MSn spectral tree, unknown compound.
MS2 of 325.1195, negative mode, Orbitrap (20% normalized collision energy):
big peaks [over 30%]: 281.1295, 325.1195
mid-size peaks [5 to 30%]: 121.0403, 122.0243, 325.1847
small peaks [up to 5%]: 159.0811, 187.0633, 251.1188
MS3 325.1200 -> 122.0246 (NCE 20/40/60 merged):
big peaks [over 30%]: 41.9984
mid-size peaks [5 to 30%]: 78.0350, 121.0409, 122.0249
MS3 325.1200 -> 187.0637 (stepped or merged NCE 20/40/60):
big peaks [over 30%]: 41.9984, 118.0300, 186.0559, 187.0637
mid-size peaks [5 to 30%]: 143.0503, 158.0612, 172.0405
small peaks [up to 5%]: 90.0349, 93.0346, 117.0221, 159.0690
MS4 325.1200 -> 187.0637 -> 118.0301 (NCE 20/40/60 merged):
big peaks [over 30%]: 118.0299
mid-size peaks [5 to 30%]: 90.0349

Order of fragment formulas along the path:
C18H17N2O4- -(C12H13NO2)-> C6H4NO2-
C18H17N2O4- -(C7H8NO2)-> C11H9NO2- -(C4H5O)-> C7H4NO-
In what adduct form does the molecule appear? [M-H]-. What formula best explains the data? C18H18N2O4. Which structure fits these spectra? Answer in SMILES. COc1ccc(C(NC(=O)c2cc(C(=O)O)ccn2)C2CC2)cc1.
